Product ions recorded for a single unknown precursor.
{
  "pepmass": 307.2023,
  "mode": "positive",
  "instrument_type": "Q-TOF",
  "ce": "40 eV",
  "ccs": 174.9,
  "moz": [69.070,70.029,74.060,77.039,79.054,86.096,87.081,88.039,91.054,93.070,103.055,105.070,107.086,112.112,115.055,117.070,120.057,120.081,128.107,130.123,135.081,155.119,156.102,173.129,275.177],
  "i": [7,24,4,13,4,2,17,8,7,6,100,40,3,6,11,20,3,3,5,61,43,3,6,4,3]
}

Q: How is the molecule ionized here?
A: [M+H]+
Q: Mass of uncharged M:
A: 306.1943
Q: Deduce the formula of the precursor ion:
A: C17H27N2O3+
Q: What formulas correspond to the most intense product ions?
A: 135.081 C9H11O+; 130.123 C7H16NO+; 103.055 C8H7+
Q: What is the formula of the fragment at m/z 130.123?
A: C7H16NO+
Q: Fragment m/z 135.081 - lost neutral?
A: C8H16N2O2
Q: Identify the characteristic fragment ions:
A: 91.054 = benzyl/tropylium, 77.039 = phenyl
Q: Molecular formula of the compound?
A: C17H26N2O3
Q: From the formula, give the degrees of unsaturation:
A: 6
Q: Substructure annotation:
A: methoxy; urea; benzene ring; morpholine
Q: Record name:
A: 2-ethyl-N-(2-methoxy-1-phenylethyl)-2-methylmorpholine-4-carboxamide
Q: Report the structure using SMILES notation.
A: c1(C(COC)NC(=O)N2CCOC(C)(CC)C2)ccccc1
